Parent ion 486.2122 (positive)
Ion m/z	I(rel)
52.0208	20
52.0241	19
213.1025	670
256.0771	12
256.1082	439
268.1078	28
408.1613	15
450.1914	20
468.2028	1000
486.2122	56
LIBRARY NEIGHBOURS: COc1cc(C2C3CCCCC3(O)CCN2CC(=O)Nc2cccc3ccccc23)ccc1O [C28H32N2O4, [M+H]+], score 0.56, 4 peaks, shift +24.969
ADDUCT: [M+H-H2O]+
CANDIDATE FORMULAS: C19H34Cl2F3N7O (+0.2 ppm), C18H37N3O11S (+1.2 ppm), C27H29N5O5 (-2.7 ppm); 124 CHNOPSFCl formulas within 5 ppm
FORMULA: C27H29N5O5
FRAGMENTS: 468.2028 C27H26N5O3+, 256.1082 C14H14N3O2+, 213.1025 C13H13N2O+
NEUTRAL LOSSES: H2O (water) to 468.2028
CLASS: Diazanaphthalenes / Benzodiazines
NAME: Scequinadoline I
SMILES: CC(C)C1(O)NC(=O)C(CC2(O)c3ccccc3N3C(=O)C(C)(C)NC32)n2c1nc1ccccc1c2=O
REPORTED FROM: Pseudallescheria boydii
INSTRUMENT: Orbitrap ID-X
COLLISION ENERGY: NCE 15
